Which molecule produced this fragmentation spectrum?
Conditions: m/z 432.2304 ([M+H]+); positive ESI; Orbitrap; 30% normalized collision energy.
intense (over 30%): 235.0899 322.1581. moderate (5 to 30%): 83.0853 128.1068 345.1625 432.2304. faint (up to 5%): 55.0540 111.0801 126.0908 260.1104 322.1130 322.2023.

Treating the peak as [M+H]+ leaves a neutral of 432.2304 - 1.0073 = 431.2231 Da.
Entry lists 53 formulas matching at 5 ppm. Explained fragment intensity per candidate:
C17H34N7O2PS -0.2 ppm, 100%
C16H30FN9O2S +0.9 ppm, 100%
C23H33N3O3S -2.6 ppm, 100%
C17H32F3N3O6 -2.8 ppm, 100%
C14H35FN7O3PS -2.9 ppm, 100%
The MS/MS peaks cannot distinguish C23H33N3O3S from C17H32F3N3O6. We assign C23H33N3O3S (-2.6 ppm error, RDBE 9).
Can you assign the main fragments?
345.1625 C19H25N2O2S+, loss of morpholine (C4H9NO)
322.1581 C16H24N3O2S+, loss of C7H10O
235.0899 C12H15N2OS+, loss of C11H19NO2
128.1068 C7H14NO+, loss of C16H20N2O2S
83.0853 C6H11+, loss of C17H23N3O3S
Fragmentation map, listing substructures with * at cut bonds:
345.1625 *CCCN(C(=O)C1CCCCC1)c1nc2c(OCC)cccc2s1
322.1581 *N(CCCN1CCOCC1)c1nc2c(OCC)cccc2s1
235.0899 *CCCN(*)c1nc2c(OCC)cccc2s1
128.1068 *CCCN1CCOCC1
ID: C(C)Oc1cccc2sc(N(CCCN3CCOCC3)C(=O)C3CCCCC3)nc12  FORMULA: C23H33N3O3S
